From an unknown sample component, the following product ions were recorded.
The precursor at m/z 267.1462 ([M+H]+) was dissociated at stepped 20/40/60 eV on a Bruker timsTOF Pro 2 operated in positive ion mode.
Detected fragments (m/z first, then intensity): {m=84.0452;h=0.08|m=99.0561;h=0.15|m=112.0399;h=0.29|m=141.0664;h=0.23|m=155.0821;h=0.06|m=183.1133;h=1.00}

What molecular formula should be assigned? C12H18N4O3. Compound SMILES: CCCN(Cc1nnc(C)o1)C1CC(=O)N(C)C1=O.
